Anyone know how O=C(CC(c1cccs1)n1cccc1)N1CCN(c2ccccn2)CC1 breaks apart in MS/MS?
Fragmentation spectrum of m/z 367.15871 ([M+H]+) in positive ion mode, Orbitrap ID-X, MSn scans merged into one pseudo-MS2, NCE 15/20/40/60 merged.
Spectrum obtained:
# Major [>30%]
109.01044 [C6H5S+] 137.00534 [C7H5OS+] 164.11813 [C9H14N3+] 300.11648 [C16H18N3OS+]
# Moderate [5-30%]
65.03846 [C5H5+] 96.04420 [C5H6NO+] 121.07577 [C7H9N2+] 147.09141 [C9H11N2+] 148.08662 [C8H10N3+] 190.09740 [C10H12N3O+] 367.15822 [C20H23N4OS+]
# Minor [<5%]
68.97922 78.03370 [C5H4N+] 119.06011 [C7H7N2+] 162.03707 [C9H8NS+] 162.10245 [C9H12N3+]
